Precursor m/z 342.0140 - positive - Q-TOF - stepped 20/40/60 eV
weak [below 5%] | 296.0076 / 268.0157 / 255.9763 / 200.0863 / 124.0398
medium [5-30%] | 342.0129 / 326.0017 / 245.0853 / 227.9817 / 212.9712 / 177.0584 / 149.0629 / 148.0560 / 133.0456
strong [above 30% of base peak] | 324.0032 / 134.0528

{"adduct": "[M+H]+", "neutral_mass": "341.0063", "formula": "C14H13BrFNO3", "name": "rac-(1R,2R)-2-(5-bromo-7-fluoro-1,2,3,4-tetrahydroisoquinoline-2-carbonyl)cyclopropane-1-carboxylic acid", "smiles": "O=C(O)C1CC1C(=O)N1CCc2c(Br)cc(F)cc2C1"}
